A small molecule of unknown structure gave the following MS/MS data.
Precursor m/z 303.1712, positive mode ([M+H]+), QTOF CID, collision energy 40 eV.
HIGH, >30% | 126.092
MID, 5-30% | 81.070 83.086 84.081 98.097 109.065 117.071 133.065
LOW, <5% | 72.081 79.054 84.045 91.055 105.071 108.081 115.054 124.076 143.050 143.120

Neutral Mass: 302.1630
Precursor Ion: C17H23N2O3+
Formula: C17H22N2O3
Smiles: CC1(C)NC(=O)CCC1NC(=O)C1(O)Cc2ccccc2C1
